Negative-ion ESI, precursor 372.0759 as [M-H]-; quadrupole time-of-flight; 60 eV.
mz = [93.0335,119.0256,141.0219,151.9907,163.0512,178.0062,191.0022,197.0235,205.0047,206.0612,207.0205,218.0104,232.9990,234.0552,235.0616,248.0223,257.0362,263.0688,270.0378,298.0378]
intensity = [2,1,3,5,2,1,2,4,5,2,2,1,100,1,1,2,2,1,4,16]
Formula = C18H16ClN3O4
Smiles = COc1ccc(Cl)cc1-c1cc(NC(=O)c2occ3c2CCOC3)[nH]n1
Name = N-[3-(5-chloro-2-methoxyphenyl)-1H-pyrazol-5-yl]-4H,6H,7H-furo[3,4-c]pyran-1-carboxamide
